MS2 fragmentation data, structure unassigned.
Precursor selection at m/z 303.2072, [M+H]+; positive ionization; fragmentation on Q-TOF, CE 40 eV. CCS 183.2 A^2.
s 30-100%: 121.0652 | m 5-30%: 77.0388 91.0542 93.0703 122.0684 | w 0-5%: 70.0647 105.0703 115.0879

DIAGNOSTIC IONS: 91.0542 = benzyl/tropylium; 77.0388 = phenyl
FORMULA: C18H26N2O2
SMILES: Cc1ccc(CNC(=O)CNC2CC2)c(OC2CCCC2)c1
